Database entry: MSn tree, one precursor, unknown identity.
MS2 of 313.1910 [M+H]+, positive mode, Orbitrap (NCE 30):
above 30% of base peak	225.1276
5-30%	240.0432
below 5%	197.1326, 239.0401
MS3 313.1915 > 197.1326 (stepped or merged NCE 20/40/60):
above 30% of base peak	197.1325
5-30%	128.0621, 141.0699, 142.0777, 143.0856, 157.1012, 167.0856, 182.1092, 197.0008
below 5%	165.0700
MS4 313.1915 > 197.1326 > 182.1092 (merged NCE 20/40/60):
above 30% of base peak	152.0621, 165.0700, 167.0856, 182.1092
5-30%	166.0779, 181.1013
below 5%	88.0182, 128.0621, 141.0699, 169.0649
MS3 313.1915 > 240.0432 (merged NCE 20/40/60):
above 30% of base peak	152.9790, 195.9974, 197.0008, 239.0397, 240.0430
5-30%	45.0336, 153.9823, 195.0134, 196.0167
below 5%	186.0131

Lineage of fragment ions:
C19H25N2O2+ -(C4H8N2O2)-> C15H17+ -(CH3)-> C14H14+
1. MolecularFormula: C19H24N2O2
2. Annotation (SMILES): Cc1cc(C)cc(Oc2ccc(CNC(=O)C(C)N)cc2C)c1
